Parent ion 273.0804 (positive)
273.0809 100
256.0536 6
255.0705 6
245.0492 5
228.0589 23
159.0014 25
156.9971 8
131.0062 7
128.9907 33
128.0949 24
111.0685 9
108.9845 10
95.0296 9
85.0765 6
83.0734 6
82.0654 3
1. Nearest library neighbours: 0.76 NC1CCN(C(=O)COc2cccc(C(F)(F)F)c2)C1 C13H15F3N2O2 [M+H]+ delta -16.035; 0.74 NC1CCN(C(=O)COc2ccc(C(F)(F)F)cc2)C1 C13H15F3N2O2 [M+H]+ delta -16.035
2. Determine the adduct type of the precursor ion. [M+H]+
3. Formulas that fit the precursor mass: C12H14ClFN2O2 (+1.2 ppm), C7H14F2N4O3S (-8.6 ppm), C9H14F2O7 (+8.7 ppm); 32 CHNOPSFCl formulas within 10 ppm
4. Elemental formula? C12H14ClFN2O2
5. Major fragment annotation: 228.0589 C11H12ClFNO+, 159.0014 C7H5ClFO+, 128.9907 C6H3ClF+, 128.0949 C6H12N2O+, 108.9845 C6H2Cl+
6. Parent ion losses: CH3NO (formamide (or NH3 + CO)) to 228.0589
7. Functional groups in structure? amide, primary amine, benzene ring, pyrrolidine, aryl fluoride, aryl chloride
8. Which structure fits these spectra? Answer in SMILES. NC1CCN(C(=O)COc2ccc(F)c(Cl)c2)C1
9. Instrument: Bruker timsTOF Pro 2
10. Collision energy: stepped 20/40/60 eV
11. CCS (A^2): 161.9
